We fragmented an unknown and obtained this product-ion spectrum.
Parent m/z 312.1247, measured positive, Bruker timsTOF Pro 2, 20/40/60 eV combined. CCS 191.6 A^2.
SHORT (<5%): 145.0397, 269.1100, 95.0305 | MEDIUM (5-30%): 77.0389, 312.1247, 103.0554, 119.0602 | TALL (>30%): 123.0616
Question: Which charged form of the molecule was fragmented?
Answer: [M+H]+
Question: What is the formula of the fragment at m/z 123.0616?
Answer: C8H8F+
Question: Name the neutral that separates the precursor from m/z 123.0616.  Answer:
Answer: C8H7N5O
Question: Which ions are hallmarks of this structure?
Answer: 77.0389 = phenyl
Question: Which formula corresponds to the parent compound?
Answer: C16H14FN5O
Question: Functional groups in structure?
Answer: amide; benzene ring; aryl fluoride
Question: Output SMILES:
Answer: Cc1cc(CNC(=O)c2ccc(-n3cnnn3)cc2)ccc1F
